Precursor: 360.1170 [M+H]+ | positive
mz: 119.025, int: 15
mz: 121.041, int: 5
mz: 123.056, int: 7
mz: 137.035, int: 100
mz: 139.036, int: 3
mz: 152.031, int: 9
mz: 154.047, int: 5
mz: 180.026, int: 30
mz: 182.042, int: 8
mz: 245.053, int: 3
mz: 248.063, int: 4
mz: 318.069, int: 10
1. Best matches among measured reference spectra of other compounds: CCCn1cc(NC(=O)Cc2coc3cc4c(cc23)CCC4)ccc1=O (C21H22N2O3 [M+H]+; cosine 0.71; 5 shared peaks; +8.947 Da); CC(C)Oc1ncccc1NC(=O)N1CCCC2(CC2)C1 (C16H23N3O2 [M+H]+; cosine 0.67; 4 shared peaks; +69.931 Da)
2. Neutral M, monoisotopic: 359.1081
3. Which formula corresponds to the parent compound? C18H15F2N3O3
4. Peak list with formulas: 318.069 C15H10F2N3O3+, 182.042 C9H6F2NO+, 180.026 C9H4F2NO+, 154.047 C8H6F2N+, 152.031 C8H4F2N+
5. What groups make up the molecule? amide, benzene ring, pyridine, aryl fluoride
6. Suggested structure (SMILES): CC(C)Oc1ccc(NC(=O)c2cc(-c3c(F)cccc3F)no2)cn1
7. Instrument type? Bruker timsTOF Pro 2
8. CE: 40 eV
